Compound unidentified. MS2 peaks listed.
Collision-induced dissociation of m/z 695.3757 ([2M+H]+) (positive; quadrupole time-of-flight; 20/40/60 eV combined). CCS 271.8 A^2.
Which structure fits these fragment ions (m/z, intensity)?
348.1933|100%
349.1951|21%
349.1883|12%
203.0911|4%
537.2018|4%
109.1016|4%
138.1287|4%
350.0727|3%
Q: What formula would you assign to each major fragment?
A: 348.1933 C18H26N3O4+, 138.1287 C9H16N+, 109.1016 C8H13+
Q: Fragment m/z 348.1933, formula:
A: C18H26N3O4+
Q: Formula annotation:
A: C18H25N3O4
Q: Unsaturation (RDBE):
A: 8
Q: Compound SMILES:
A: NC(=O)c1ccc(C(=O)NCC2(O)CN(CC3CCC4CC4C3)C2)o1
Q: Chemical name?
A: N2-{[1-({bicyclo[4.1.0]heptan-3-yl}methyl)-3-hydroxyazetidin-3-yl]methyl}furan-2,5-dicarboxamide
